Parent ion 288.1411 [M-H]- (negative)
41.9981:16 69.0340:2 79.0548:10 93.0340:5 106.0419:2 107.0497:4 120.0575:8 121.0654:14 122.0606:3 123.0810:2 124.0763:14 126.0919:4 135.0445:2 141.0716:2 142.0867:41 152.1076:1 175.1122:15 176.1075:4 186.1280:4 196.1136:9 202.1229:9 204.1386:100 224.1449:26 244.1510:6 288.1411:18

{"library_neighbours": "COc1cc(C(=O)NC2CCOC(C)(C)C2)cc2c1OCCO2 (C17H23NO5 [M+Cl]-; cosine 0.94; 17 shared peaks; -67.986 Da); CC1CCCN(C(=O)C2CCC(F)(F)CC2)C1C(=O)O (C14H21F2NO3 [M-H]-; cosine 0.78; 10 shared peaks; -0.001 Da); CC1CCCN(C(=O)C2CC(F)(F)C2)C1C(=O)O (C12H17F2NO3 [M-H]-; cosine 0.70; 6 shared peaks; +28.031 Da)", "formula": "C14H21F2NO3", "precursor_ion": "C14H20F2NO3-", "fragments": "224.1449 C13H19FNO-, 204.1386 C13H18NO-, 175.1122 C12H15O-, 142.0867 C7H12NO2-, 41.9981 CNO-", "diagnostic_ions": "41.9981 = cyanate", "smiles": "O=C(O)CC1CCN(C(=O)C2CCC(F)(F)CC2)CC1", "instrument": "Orbitrap ID-X", "collision_energy": "45% (normalized)"}
